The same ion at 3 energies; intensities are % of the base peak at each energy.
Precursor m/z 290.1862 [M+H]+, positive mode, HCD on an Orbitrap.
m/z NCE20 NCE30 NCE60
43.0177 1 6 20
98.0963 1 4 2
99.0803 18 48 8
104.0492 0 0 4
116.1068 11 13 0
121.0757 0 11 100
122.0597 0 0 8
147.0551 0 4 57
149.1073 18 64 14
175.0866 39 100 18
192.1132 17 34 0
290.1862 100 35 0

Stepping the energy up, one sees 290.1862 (C16H24N3O2+) lose its lead to 121.0757 (C7H9N2+).
Based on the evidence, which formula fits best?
C16H23N3O2
Report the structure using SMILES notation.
CC1(NC(=O)Nc2ccc(C3CCC3)cn2)CCOC1C
Give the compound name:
1-(5-cyclobutylpyridin-2-yl)-3-(2,3-dimethyloxolan-3-yl)urea
